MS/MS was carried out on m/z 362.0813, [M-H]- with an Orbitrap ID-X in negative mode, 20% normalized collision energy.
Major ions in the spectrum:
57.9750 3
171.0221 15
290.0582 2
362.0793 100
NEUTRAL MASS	363.0889
PRECURSOR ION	C16H16N3O5S-
FORMULA	C16H17N3O5S
RDBE	10
GROUPS	ester; amide; lactam; furan; thiazole
SMILES	CCOC(=O)c1csc(NC(=O)C2CC(=O)N(Cc3ccco3)C2)n1
